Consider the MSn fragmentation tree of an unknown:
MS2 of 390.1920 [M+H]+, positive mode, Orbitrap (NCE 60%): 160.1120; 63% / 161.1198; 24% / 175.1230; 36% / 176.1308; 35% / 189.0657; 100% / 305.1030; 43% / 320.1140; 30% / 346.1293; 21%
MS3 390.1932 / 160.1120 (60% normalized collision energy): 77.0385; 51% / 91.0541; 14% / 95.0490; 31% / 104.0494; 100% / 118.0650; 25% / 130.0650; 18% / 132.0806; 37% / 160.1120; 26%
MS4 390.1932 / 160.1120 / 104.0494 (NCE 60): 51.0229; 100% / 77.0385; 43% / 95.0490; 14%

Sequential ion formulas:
C22H24N5O2+, minus C11H10N4O2 gives C11H14N+, minus C4H8 gives C7H6N+
Question: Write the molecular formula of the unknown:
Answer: C22H23N5O2
Question: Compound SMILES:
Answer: O=C(O)c1cccc(Nc2ccnc(Nc3ccc(N4CCCCC4)cc3)n2)c1
